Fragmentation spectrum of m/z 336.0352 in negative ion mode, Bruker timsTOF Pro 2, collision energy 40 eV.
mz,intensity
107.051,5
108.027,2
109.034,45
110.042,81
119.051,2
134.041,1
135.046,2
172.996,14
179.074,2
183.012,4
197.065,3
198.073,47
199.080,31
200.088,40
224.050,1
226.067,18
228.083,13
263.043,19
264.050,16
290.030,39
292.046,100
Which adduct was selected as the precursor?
[M-H]-
Molecular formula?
C15H12FNO5S
Which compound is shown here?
2-(1,3-dihydro-2-benzofuran-5-sulfonamido)-5-fluorobenzoic acid
Resolved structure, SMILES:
O=C(O)c1cc(F)ccc1NS(=O)(=O)c1ccc2c(c1)COC2
